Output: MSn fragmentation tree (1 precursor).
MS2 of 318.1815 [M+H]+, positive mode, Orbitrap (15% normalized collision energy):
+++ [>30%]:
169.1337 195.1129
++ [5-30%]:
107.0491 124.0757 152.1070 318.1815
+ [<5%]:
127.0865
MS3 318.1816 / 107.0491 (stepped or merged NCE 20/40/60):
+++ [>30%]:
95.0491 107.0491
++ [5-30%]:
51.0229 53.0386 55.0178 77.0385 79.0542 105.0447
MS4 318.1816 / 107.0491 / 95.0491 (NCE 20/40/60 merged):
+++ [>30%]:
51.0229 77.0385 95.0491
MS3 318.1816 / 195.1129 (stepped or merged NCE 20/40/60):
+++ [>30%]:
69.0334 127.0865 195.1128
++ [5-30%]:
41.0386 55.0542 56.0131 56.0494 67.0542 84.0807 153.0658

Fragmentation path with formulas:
C17H24N3O3+, minus C10H17N3O2 gives C7H7O+, minus C gives C6H7O+
C17H24N3O3+, minus C7H9NO gives C10H15N2O2+
FORMULA: C17H23N3O3
SMILES: Oc1cccc(CNC(=O)NC2CCN(C(=O)C3CC3)CC2)c1
